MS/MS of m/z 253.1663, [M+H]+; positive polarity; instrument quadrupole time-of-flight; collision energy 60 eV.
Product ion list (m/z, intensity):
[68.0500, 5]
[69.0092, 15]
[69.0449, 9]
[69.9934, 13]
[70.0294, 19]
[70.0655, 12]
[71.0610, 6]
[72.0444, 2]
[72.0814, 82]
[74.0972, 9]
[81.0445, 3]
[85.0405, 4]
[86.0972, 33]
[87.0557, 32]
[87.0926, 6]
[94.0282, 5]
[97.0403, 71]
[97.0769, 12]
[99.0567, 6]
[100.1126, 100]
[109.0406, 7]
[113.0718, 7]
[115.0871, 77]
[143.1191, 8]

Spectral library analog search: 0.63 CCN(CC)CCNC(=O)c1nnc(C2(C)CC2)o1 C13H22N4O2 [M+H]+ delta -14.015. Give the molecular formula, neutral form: C12H20N4O2. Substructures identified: amide, tertiary amine. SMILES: c1(C2CC2)noc(C(=O)NCCN(CC)CC)n1. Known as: 3-cyclopropyl-N-[2-(diethylamino)ethyl]-1,2,4-oxadiazole-5-carboxamide.
